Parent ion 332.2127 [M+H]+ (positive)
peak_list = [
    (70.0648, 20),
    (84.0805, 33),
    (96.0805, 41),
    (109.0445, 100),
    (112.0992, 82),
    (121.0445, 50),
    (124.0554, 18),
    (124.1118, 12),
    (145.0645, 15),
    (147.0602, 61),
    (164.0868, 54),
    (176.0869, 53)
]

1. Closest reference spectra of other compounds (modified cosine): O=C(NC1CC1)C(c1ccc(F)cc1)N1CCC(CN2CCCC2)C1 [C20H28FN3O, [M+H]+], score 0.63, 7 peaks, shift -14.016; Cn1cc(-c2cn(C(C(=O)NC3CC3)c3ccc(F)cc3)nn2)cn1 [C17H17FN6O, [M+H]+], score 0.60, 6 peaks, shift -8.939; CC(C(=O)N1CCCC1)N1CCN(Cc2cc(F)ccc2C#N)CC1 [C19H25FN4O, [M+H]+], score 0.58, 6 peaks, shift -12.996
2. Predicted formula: C19H26FN3O
3. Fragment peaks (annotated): 147.0602 C10H8F+, 112.0992 C6H12N2+, 109.0445 C7H6F+
4. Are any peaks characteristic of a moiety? 109.0445 = fluorobenzyl; 70.0648 = pyrrolinium (proline/pyrrolidine immonium)
5. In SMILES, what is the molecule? O=C(NC1CC1)C(c1ccc(F)cc1)N1CCC(N2CCCC2)C1
6. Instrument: Orbitrap ID-X
7. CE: 60% (normalized)
